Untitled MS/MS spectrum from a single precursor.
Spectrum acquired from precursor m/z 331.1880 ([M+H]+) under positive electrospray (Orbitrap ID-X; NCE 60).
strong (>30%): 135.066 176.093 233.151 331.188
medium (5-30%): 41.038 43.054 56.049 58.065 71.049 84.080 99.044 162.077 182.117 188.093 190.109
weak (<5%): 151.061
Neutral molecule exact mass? 330.1804. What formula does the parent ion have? C16H23N6O2+. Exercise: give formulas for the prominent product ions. 233.151 C11H17N6+; 190.109 C9H12N5+; 176.093 C8H10N5+; 162.077 C7H8N5+; 135.066 C6H7N4+. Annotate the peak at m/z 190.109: C9H12N5+. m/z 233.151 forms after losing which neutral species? C5H6O2. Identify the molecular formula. C16H22N6O2. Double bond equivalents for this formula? 9. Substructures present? amide, aniline nitrogen. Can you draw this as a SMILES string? Cc1nnc2ccc(N3CCCN(C(=O)C4CCOC4)CC3)nn12.
